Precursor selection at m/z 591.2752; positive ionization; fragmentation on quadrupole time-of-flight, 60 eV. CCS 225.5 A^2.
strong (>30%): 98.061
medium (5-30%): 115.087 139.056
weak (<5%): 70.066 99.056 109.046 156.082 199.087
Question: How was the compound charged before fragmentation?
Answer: [2M+H]+
Question: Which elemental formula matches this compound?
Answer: C14H18FN3O3
Question: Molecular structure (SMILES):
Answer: N(C(=O)NCc1cc(F)cc(OC)c1)C1CC(=O)N(C)C1
